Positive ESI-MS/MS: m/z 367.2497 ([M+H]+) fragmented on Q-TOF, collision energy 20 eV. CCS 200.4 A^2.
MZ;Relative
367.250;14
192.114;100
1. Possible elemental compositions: C22H30N4O (+1.3 ppm), C12H28F2N10O (+2.4 ppm), C16H32F2N4O3 (-5.0 ppm), C14H31FN6O4 (+9.1 ppm); 27 CHNOPSFCl formulas within 10 ppm
2. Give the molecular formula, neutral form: C22H30N4O
3. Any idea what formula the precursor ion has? C22H31N4O+
4. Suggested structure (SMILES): O=C(NCCc1cn2c(n1)CCCC2)N1CCC(Cc2ccccc2)CC1
